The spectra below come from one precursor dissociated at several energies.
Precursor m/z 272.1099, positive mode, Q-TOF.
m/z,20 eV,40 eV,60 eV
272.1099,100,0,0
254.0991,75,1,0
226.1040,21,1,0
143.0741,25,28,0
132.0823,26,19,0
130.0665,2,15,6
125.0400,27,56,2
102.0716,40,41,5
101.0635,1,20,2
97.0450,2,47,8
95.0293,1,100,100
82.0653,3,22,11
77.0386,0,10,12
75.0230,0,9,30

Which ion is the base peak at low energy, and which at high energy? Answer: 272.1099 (C13H16F2NO3+) and 95.0293 (C6H4F+), respectively.
{"adduct": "[M+H]+", "fragments": "254.0991 C13H14F2NO2+; 226.1040 C12H14F2NO+; 143.0741 C7H10FNO+; 132.0823 C6H11FNO+; 130.0665 C6H9FNO+; 125.0400 C7H6FO+; 102.0716 C5H9FN+; 101.0635 C5H8FN+", "formula": "C13H15F2NO3", "name": "1-[(2S,4S)-4-fluoro-2-(hydroxymethyl)pyrrolidin-1-yl]-2-(3-fluorophenoxy)ethan-1-one", "smiles": "O=C(COc1cccc(F)c1)N1CC(F)CC1CO"}
